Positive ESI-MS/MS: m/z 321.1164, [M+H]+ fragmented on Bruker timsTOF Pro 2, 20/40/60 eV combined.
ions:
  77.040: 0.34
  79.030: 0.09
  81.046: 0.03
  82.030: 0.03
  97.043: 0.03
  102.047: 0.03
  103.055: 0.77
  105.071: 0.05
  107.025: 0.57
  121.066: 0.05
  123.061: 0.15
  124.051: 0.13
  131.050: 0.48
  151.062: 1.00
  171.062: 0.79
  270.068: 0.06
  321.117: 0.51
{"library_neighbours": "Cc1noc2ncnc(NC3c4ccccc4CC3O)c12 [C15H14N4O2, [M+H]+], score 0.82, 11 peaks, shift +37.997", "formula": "C15H14F2N4O2", "fragments": "270.068 C14H9FN3O2+, 171.062 C9H9F2O+, 97.043 C6H6F+", "smiles": "Cc1noc2ncnc(NC(C)c3ccccc3OC(F)F)c12"}
